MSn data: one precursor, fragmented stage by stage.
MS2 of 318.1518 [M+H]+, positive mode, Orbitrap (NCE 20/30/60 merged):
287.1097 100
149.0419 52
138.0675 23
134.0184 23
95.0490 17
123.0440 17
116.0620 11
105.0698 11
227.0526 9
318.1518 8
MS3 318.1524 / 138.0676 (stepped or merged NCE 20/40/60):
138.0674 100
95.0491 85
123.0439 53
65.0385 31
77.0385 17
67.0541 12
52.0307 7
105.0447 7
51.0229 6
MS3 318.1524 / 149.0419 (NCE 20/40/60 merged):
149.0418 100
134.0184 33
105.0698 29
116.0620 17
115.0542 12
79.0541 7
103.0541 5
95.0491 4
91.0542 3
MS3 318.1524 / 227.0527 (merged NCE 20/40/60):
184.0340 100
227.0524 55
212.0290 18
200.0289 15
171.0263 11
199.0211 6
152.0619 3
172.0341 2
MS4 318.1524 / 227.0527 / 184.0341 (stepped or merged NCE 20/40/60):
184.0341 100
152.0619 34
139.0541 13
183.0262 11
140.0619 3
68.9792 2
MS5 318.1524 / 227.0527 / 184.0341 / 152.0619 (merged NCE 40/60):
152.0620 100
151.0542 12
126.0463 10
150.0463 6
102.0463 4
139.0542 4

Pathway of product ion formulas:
C18H24NO2S+, minus C10H14NS gives C8H10O2+
C18H24NO2S+, minus C9H15NO2 gives C9H9S+
C18H24NO2S+, minus C4H13NO gives C14H11OS+, minus C2H3O gives C12H8S+, minus S gives C12H8+
{"formula": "C18H23NO2S", "smiles": "CNC(C)Cc1ccccc1Sc1ccc(OC)c(OC)c1", "name": "N-(2-{2-[(3,4-dimethoxyphenyl)sulfanyl]phenyl}-1-methylethyl)-N-methylamine"}
